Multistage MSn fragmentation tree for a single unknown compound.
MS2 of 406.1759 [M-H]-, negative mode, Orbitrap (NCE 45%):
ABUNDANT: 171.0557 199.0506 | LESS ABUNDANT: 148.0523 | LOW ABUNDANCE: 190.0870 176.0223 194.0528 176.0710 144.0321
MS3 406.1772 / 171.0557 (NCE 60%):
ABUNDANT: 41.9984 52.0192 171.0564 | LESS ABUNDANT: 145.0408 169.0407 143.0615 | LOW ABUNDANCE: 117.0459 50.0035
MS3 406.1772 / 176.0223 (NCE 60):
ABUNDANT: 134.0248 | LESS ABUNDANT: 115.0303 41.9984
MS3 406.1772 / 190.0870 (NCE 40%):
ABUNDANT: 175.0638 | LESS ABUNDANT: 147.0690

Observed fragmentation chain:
C23H24N3O4-, minus C13H17NO3 gives C10H7N2O-
C23H24N3O4-, minus C12H12N2O2 gives C11H12NO2-
Question: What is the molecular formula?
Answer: C23H25N3O4
Question: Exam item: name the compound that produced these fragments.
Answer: 2-{3-[2-(3,4-dimethoxyphenyl)pyrrolidin-1-yl]-3-oxopropyl}-3,4-dihydroquinazolin-4-one
Question: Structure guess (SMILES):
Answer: COc1ccc(C2CCCN2C(=O)CCc2nc(=O)c3ccccc3[nH]2)cc1OC
